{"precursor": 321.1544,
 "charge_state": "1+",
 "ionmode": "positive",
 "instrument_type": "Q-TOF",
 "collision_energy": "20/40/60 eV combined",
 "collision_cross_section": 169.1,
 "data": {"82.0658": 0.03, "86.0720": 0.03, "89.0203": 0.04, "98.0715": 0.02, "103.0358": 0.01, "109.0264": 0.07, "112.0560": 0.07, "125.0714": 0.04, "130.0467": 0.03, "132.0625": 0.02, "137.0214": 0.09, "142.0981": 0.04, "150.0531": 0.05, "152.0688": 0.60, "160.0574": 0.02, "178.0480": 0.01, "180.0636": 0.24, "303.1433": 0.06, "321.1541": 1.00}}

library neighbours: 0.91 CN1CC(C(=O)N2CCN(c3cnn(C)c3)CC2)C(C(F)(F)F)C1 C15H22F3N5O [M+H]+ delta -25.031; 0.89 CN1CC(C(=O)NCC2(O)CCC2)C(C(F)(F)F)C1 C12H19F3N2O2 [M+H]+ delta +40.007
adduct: [M+H]+
candidate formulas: C9H21N8O3P (-0.9 ppm), C13H19F3N4O2 (+3.5 ppm), C11H16N10O2 (+4.2 ppm), C16H16N8 (-8.3 ppm), C16H26F2S2 (+8.5 ppm); 33 CHNOPSFCl formulas within 10 ppm
formula: C13H19F3N4O2
smiles: CCc1nc(CCNC(=O)C2CN(C)CC2C(F)(F)F)no1
